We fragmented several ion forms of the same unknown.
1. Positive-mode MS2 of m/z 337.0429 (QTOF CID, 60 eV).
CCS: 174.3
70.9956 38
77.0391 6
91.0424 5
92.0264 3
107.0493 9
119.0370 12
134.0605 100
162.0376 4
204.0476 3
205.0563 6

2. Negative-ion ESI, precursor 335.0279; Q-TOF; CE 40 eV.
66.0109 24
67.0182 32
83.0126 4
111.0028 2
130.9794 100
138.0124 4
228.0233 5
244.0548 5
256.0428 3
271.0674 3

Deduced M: 336.0356 from 337.0429 as [M+H]+, 336.0352 from 335.0279 as [M-H]-.
1. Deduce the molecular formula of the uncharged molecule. C13H12N4O3S2
2. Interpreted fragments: from the [M+H]+ precursor, 204.0476 C11H10NOS+; 162.0376 C9H8NS+; 107.0493 C7H7O+; 77.0391 C6H5+
3. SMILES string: COc1cccc(-c2nc(CS(=O)(=O)c3nnc[nH]3)cs2)c1
